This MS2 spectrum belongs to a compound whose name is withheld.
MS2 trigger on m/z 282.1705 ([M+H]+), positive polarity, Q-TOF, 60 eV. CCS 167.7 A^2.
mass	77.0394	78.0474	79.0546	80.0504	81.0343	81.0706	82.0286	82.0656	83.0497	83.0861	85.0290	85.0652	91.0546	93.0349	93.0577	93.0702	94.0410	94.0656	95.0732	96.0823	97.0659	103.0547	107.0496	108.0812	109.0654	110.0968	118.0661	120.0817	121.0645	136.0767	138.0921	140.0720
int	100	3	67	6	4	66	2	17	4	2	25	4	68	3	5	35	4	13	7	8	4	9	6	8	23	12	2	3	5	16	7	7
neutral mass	281.1627
precursor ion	C15H24NO4+
fragments	91.0546 C7H7+, 79.0546 C6H7+, 77.0394 C6H5+
formula	C15H23NO4
rdbe	5
groups	carboxylic acid; amide; piperidine
name	6-[3-(oxolan-2-yl)propanoyl]-6-azaspiro[2.5]octane-1-carboxylic acid
smiles	O=C(O)C1CC12CCN(C(=O)CCC1CCCO1)CC2
